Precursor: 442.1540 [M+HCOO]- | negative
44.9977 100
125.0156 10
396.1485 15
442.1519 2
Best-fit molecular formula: C22H24ClN3O2. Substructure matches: amide, lactam, aniline nitrogen, benzene ring, piperidine, aryl chloride. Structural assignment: CN1C(=O)C2CCCCN2c2ccc(C(=O)NCCc3ccc(Cl)cc3)cc21. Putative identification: N-[2-(4-CHLOROPHENYL)ETHYL]-5-METHYL-6-OXO-5H,6H,6AH,7H,8H,9H,10H-PYRIDO[1,2-A]QUINOXALINE-3-CARBOXAMIDE. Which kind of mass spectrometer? Orbitrap ID-X. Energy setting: merged NCE 15/20/60.
